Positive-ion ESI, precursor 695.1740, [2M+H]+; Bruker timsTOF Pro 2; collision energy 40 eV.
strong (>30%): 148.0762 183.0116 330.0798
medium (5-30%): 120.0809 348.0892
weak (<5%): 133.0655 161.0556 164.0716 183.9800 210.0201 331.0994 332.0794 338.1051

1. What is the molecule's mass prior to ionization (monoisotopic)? 347.0827
2. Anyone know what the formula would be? C17H17NO5S
3. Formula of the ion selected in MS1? C34H35N2O10S2+
4. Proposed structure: O=C(O)c1cccc(CCNS(=O)(=O)c2ccc3c(c2)CCO3)c1
